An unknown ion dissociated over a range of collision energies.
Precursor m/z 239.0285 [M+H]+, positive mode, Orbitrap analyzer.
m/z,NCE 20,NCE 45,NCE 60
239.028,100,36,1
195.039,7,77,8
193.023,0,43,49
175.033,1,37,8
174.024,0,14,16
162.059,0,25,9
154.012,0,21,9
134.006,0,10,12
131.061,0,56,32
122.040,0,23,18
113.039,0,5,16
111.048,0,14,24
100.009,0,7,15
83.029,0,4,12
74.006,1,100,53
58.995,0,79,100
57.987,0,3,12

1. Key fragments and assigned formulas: 195.039 C9H8FN2S+; 193.023 C9H6FN2S+; 175.033 C9H7N2S+; 174.024 C9H6N2S+; 122.040 C7H5FN+; 113.039 C6H6FO+; 111.048 C6H6FN+; 100.009 C3H4N2S+
2. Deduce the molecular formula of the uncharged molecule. C10H7FN2O2S
3. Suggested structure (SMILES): OC(=O)c1ccc(Nc2nccs2)cc1F
